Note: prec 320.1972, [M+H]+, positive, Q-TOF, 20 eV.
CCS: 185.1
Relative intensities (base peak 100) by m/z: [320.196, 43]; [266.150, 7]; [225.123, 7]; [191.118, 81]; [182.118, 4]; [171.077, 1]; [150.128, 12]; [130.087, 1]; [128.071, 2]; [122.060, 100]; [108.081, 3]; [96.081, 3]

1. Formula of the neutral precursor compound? C17H25N3O3
2. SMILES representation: Cc1ccc(C(=O)NC2CC(N(CC(=O)O)CC3CC3)C2)n1C
3. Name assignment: 2-[(cyclopropylmethyl)[3-(1,5-dimethyl-1H-pyrrole-2-amido)cyclobutyl]amino]acetic acid
